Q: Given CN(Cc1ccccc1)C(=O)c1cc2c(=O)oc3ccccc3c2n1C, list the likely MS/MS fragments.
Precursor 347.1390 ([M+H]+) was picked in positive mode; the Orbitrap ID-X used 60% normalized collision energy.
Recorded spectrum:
91.0538 (100, C7H7+), 226.0501 (10, C13H8NO3+), 198.0549 (5, C12H8NO2+), 199.0627 (4, C12H9NO2+), 157.0281 (4), 65.0382 (2), 212.0705 (2)
